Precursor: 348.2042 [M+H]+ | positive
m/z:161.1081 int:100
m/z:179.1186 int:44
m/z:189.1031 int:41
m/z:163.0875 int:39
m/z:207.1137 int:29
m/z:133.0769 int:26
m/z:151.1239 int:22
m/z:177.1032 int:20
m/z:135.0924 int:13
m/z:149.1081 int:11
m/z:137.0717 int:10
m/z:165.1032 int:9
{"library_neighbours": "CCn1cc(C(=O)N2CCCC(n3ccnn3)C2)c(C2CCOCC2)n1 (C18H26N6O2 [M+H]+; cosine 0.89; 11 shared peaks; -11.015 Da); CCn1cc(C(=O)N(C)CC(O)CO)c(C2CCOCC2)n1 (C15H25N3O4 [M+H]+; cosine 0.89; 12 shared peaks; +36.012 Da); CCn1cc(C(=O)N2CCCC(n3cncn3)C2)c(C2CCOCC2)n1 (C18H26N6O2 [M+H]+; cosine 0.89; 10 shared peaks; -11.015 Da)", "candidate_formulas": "C17H25N5O3 (+3.4 ppm), C17H33NO2S2 (+4.8 ppm), C13H29F3N3O2P (+5.7 ppm), C16H30ClF4N (-9.7 ppm); 24 CHNOPSFCl formulas within 10 ppm", "formula": "C17H25N5O3", "precursor_ion": "C17H26N5O3+", "fragments": "189.1031 C11H13N2O+; 179.1186 C10H15N2O+; 161.1081 C10H13N2+", "smiles": "CCn1cc(C(=O)N2CCN3C(=O)NCC3C2)c(C2CCOCC2)n1", "instrument": "Bruker timsTOF Pro 2", "collision_energy": "40 eV"}
